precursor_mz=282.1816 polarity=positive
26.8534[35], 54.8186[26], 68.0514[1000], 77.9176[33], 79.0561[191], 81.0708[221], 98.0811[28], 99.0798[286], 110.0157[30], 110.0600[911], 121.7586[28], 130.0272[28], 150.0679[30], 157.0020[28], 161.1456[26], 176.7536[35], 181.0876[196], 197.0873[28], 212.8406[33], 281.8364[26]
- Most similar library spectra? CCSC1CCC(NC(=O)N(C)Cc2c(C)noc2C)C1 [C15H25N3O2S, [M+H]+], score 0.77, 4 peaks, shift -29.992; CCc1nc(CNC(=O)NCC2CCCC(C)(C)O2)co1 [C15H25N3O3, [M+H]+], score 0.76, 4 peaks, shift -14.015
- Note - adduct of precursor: [M+H]+
- What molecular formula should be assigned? C14H23N3O3
- Report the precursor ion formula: C14H24N3O3+
- What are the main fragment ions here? 110.0600 C6H8NO+, 99.0798 C6H11O+, 81.0708 C6H9+, 79.0561 C6H7+, 68.0514 C4H6N+
- Hydrogen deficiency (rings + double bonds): 5
- Structure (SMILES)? Cc1noc(C)c1CN(C)C(=O)NC(C)C1CCCO1
- Instrument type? Bruker timsTOF Pro 2
- Energy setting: 60 eV
- Collision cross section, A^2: 163.2
